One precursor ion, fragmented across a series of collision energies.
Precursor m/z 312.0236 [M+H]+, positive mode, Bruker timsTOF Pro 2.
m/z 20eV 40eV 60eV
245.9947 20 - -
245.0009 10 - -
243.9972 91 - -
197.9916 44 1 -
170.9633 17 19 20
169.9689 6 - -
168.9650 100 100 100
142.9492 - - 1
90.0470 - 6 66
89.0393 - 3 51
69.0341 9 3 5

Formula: C13H14BrNO3
Smiles: O=C(O)CN(Cc1cccc(Br)c1)C(=O)C1CC1
